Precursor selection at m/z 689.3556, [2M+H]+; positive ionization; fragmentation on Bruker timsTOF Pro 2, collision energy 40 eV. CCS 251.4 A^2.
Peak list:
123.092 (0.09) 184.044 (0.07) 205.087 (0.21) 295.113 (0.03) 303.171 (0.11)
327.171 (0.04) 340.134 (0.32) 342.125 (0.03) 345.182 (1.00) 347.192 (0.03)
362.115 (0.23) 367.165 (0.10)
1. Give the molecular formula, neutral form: C19H24N2O4
2. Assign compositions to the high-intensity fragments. 345.182 C19H25N2O4+, 303.171 C17H23N2O3+, 205.087 C12H13O3+
3. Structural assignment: O=C1CC2CCC(CN1)N2C(=O)c1cccc(OCC2CCCO2)c1
